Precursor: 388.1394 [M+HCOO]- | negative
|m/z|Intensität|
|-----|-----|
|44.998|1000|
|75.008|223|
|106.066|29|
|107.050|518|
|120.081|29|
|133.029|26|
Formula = C19H21NO5
Groups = amide; alcohol; benzene ring
Smiles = Cc1ccccc1OCC(=O)NCC(C)(O)c1ccc2c(c1)OCO2
Instrument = Orbitrap ID-X
Collision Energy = NCE 60%
